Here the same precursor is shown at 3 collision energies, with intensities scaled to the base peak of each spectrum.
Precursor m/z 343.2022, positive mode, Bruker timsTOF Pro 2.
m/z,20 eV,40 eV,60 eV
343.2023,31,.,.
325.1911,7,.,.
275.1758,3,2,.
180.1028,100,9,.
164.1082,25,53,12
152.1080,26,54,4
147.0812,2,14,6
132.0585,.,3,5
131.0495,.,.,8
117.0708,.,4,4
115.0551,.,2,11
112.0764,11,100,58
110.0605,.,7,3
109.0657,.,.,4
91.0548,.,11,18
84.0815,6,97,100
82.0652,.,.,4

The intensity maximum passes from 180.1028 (C10H14NO2+) at low energy to 84.0815 (C5H10N+) at high energy.
{"adduct": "[M+H]+", "fragments": "180.1028 C10H14NO2+, 164.1082 C10H14NO+, 152.1080 C9H14NO+, 147.0812 C10H11O+, 115.0551 C9H7+, 112.0764 C6H10NO+, 91.0548 C7H7+, 84.0815 C5H10N+", "formula": "C20H26N2O3", "smiles": "COc1cccc(C2(NC(=O)C3CCCN(C(=O)C4CC4)C3)CC2)c1"}
